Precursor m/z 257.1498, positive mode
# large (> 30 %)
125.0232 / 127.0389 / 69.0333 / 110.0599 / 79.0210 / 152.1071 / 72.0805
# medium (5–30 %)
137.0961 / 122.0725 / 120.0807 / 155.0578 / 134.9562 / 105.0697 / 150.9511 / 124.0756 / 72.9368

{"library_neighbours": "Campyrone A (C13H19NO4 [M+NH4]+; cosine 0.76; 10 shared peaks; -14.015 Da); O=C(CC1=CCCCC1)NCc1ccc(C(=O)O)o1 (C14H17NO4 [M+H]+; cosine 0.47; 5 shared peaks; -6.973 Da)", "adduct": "[M+NH4]+", "neutral_mass": "239.1158", "candidate_formulas": "C12H17NO4 (+0.9 ppm), C10H19F2NOS (+1.8 ppm), C9H18FNO5 (-3.9 ppm), C7H18ClN5O2 (+4.5 ppm), C13H13N5 (-4.7 ppm)", "formula": "C12H17NO4", "class": "Organoheterocyclic compounds > Pyrans > Pyranones and derivatives", "np_class": "Polyketides > Cyclic polyketides", "groups": "amide, methoxy", "smiles": "COc1cc(C(NC(C)=O)C(C)C)oc(=O)c1", "name": "Campyrone C", "reported_from": "Aspergillus niger", "instrument": "Orbitrap ID-X", "collision_energy": "NCE 60"}
